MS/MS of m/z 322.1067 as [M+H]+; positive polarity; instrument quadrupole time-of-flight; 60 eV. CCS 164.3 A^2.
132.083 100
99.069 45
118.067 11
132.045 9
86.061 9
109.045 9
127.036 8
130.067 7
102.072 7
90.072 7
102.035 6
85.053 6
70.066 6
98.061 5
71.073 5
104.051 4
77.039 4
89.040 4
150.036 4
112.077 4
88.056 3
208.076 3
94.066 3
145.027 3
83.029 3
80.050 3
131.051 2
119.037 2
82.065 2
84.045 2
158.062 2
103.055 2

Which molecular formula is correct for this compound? C14H15F4NO3
Can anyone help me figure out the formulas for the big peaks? 132.083 C6H11FNO+, 118.067 C5H9FNO+, 99.069 C5H9NO+
Resolved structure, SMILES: O=C(COc1ccccc1C(F)(F)F)N1CCOC(CF)C1
